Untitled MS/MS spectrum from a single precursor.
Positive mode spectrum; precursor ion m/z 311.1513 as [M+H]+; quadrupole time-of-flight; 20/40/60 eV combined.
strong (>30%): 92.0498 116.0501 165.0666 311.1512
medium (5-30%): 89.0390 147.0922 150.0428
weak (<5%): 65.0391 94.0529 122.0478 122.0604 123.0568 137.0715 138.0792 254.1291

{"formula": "C17H18N4O2", "smiles": "COc1ccc(C)nc1NC(=O)N(C)Cc1ccc(C#N)cc1", "name": "1-[(4-cyanophenyl)methyl]-3-(3-methoxy-6-methylpyridin-2-yl)-1-methylurea"}
